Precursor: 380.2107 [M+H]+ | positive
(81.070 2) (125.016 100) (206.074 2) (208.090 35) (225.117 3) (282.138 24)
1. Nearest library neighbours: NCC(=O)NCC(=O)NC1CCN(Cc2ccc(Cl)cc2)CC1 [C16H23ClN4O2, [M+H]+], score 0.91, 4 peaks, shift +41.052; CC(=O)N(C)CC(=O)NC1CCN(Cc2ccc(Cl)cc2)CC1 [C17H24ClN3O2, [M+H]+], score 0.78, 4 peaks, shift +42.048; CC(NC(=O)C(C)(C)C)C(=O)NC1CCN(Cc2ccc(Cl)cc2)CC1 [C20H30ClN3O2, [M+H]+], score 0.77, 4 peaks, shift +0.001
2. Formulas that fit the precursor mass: C13H30ClN9S (+0.2 ppm), C20H30ClN3O2 (+2.0 ppm), C12H27FN9O2P (+6.6 ppm), C15H28ClF2N7 (-7.5 ppm); 43 CHNOPSFCl formulas within 10 ppm
3. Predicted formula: C20H30ClN3O2
4. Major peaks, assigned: 282.138 C14H21ClN3O+; 208.090 C12H15ClN+; 125.016 C7H6Cl+
5. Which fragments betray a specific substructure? 125.016 = chlorobenzyl
6. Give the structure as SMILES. CC(C)CCC(=O)NCC(=O)NC1CCN(Cc2ccc(Cl)cc2)CC1
7. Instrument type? Bruker timsTOF Pro 2
8. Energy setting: 40 eV
9. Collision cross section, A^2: 197.3
